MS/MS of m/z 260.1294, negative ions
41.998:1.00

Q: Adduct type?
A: [M-H]-
Q: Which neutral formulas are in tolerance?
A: C15H19NO3 (+0.7 ppm), C13H21F2NS (+1.5 ppm), C8H19N7OS (-1.9 ppm), C10H20ClN5O (+4.0 ppm), C9H20N5O2P (+4.7 ppm); 6 CHNOPSFCl formulas within 5 ppm
Q: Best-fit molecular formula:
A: C15H19NO3
Q: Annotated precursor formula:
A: C15H18NO3-
Q: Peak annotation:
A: 41.998 CNO-
Q: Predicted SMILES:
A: Cc1cc(C)cc(C(=O)N2CCCC(C(=O)O)C2)c1
Q: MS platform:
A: Orbitrap ID-X
Q: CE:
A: NCE 60%
